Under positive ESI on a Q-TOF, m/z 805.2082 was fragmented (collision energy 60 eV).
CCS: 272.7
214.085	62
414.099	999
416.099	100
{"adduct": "[2M+Na]+", "neutral_mass": "391.1090", "formula": "C19H21NO6S", "smiles": "COc1ccccc1CNC(=O)CCS(=O)(=O)c1ccc2c(c1)OCCO2", "name": "3-(2,3-dihydro-1,4-benzodioxine-6-sulfonyl)-N-[(2-methoxyphenyl)methyl]propanamide"}
